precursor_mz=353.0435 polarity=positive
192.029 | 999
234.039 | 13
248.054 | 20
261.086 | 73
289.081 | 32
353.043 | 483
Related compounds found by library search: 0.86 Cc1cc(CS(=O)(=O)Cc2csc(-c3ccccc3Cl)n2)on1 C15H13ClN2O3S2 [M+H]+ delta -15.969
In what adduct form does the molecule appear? [M+H]+
Monoisotopic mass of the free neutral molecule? 352.0352
Which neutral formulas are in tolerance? C13H13ClF3N2O2P (+2.0 ppm), C15H13FN2O3S2 (+3.0 ppm), C11H14Cl2N4O5 (+6.0 ppm), C9H14Cl2N8OS (-7.4 ppm), C11H17Cl2F3N2OS (-8.1 ppm); 152 CHNOPSFCl formulas within 10 ppm
Best-fit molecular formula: C15H13FN2O3S2
Double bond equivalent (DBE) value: 10
What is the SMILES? Cc1cc(CS(=O)(=O)Cc2csc(-c3ccc(F)cc3)n2)on1
Instrument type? Bruker timsTOF Pro 2
Energy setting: 20 eV
CCS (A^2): 171.0
